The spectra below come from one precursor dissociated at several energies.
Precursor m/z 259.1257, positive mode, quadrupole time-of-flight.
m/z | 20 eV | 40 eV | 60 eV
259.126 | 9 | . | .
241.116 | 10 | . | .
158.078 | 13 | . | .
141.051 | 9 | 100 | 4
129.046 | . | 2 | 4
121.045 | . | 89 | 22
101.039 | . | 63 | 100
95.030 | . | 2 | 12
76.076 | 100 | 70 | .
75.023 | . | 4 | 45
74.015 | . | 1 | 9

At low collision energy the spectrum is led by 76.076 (C3H10NO+); at high energy, 101.039 (C8H5+) takes over.
- State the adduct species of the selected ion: [M+H]+
- Propose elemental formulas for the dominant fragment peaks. 241.116 C12H15F2N2O+; 158.078 C8H10F2N+; 141.051 C8H7F2+; 121.045 C8H6F+; 101.039 C8H5+; 95.030 C6H4F+; 76.076 C3H10NO+; 75.023 C6H3+
- Neutral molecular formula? C12H16F2N2O2
- Which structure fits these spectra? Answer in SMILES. O=C(NCCCO)NCCc1cc(F)ccc1F
